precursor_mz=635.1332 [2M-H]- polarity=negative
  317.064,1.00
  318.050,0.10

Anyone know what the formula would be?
C10H12F2N6O2S
Structure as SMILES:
Cc1noc(C(C)(C)NC(=O)Nc2nnc(C(F)F)s2)n1
Instrument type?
Bruker timsTOF Pro 2
CE:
20 eV
CCS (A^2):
247.8
